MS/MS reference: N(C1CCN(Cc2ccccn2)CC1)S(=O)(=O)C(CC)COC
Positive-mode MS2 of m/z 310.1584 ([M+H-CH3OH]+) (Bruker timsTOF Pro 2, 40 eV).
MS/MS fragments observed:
**>30%** 92.050 [C6H6N+], 121.077 [C7H9N2+], 175.123 [C11H15N2+]
**5-30%** 68.050 [C4H6N+], 82.066 [C5H8N+], 83.074 [C5H9N+], 93.057 [C6H7N+], 117.058 [C8H7N+], 132.081 [C9H10N+], 144.081 [C10H10N+], 146.097 [C10H12N+], 147.093 [C9H11N2+]
